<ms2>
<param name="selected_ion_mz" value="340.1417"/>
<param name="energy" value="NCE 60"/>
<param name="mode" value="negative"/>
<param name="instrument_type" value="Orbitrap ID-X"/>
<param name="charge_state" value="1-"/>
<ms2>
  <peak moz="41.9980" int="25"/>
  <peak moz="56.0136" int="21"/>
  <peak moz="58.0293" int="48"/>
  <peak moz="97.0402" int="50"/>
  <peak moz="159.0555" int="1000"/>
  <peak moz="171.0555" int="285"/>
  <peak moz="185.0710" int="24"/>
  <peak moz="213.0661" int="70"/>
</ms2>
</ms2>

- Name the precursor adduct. [M-H]-
- Deduce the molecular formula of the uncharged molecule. C17H19N5O3
- Determine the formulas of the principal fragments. 213.0661 C12H9N2O2-, 171.0555 C10H7N2O-, 97.0402 C4H5N2O-, 58.0293 C2H4NO-
- Signature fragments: 41.9980 = cyanate
- Substructures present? amide; benzene ring; pyrimidine
- Proposed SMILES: n1c(C)noc1CCNC(=O)CCCc1nc(=O)c2ccccc2[nH]1
